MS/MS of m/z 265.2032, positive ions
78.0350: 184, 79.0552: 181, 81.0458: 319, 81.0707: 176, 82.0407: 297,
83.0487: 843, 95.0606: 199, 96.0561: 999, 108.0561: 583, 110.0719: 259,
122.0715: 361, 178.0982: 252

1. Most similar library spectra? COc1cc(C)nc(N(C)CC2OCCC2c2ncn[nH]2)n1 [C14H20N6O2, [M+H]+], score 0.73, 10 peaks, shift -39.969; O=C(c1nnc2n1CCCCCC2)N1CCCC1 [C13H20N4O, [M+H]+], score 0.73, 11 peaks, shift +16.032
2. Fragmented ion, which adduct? [M+H]+
3. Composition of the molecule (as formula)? C14H24N4O
4. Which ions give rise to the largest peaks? 122.0715 C6H8N3+, 108.0561 C5H6N3+, 96.0561 C4H6N3+, 83.0487 C5H7O+, 82.0407 C3H4N3+
5. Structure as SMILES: CCC(CC)NC(=O)c1nnc2n1CCCCCC2
6. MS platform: Bruker timsTOF Pro 2
7. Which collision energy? 60 eV
8. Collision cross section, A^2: 166.9
